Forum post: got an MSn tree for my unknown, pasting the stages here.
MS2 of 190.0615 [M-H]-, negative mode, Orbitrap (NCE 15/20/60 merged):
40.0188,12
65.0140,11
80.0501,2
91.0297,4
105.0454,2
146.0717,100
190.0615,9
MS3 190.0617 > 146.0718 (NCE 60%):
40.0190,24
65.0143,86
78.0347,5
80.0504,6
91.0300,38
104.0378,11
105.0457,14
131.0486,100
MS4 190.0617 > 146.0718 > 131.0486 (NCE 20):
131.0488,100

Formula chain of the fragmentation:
C9H8N3O2- -(CO2)-> C8H8N3- -(CH3)-> C7H5N3-
formula	C9H9N3O2
smiles	Cn1ccc(-c2cc(C(=O)O)[nH]n2)c1
